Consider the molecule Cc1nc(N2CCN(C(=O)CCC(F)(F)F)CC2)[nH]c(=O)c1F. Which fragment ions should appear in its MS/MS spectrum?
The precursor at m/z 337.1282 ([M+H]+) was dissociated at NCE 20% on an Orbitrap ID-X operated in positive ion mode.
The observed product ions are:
tall, >30% | 337.1280
medium, 5-30% | 213.1147
short, <5% | 170.0725 / 291.0474
